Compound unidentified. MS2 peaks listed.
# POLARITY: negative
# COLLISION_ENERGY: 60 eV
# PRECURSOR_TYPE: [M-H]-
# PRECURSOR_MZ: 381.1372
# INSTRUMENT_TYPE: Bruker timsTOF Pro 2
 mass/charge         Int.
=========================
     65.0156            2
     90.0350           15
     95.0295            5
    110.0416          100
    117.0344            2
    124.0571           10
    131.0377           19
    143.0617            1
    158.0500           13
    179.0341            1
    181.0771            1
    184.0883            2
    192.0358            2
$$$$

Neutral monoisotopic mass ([M-H]-): 381.1372 + 1.0073 = 382.1445 Da
There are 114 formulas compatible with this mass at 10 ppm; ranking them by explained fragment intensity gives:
C11H21F2N8O3P +0.6 ppm, 100%
C20H19FN4O3 +0.9 ppm, 100%
C10H17F3N10O3 +2.0 ppm, 100%
C17H20F2N4O4 -2.1 ppm, 100%
Product-ion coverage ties C20H19FN4O3 with C10H17F3N10O3; formula assigned as C20H19FN4O3 (+0.9 ppm, RDBE 13).
Consistent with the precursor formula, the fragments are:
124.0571 C7H7FN-, loss of C13H11N3O3
110.0416 C6H5FN-, loss of C14H13N3O3
95.0295 C6H4F-, loss of C14H14N4O3
90.0350 C6H4N-, loss of C14H14FN3O3
Parts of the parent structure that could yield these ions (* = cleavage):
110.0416 *Nc1cccc(F)c1
95.0295 *c1cccc(F)c1
90.0350 *Nc1cccc(*)c1
The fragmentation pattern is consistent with COc1cn(-c2ccccc2)nc1C(=O)N(C)CC(=O)Nc1cccc(F)c1, formula C20H19FN4O3.
